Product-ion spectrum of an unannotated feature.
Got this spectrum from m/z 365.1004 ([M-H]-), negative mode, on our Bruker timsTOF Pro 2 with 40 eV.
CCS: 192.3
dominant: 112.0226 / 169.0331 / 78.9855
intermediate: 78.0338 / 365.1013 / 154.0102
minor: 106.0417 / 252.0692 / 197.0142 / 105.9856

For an [M-H]- ion, the uncharged species has mass 365.1004 + 1.0073 = 366.1077 Da.
Formula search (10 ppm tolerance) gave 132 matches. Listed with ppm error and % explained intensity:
C15H22ClF2N2O2P +0.3 ppm, 97%
C17H22N2O3S2 +1.3 ppm, 100%
C14H23FN2O4S2 -1.8 ppm, 97%
C13H18F3N4O3P +2.2 ppm, 97%
C12H17F3N6O2S -2.5 ppm, 98%
Taking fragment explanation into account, C17H22N2O3S2 ranks highest (+1.3 ppm; RDBE 8).
Formulas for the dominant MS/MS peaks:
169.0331 C8H9O2S-, loss of C9H12N2OS
154.0102 C7H6O2S-, loss of C10H15N2OS
112.0226 C5H6NS-, loss of C12H15NO3S
78.9855 CH3O2S-, loss of C16H18N2OS
Matched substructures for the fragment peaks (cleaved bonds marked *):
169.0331 *c1cc(S(C)(=O)=O)ccc1C
112.0226 *c1nc(C)c(C)s1
78.9855 *S(C)(=O)=O
We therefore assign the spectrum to Cc1ccc(S(C)(=O)=O)cc1C(=O)NC(C)(C)c1nc(C)c(C)s1, a compound of formula C17H22N2O3S2.
